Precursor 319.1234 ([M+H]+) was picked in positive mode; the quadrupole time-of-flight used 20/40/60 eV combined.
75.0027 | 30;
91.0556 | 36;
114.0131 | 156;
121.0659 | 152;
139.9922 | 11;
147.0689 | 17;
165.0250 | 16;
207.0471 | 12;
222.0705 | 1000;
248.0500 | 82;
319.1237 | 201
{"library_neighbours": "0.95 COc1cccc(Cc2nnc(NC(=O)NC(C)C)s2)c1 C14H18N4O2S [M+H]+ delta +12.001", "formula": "C15H18N4O2S", "smiles": "c1c(Cc2nnc(NC(=O)NCC3CC3)s2)cccc1OC"}
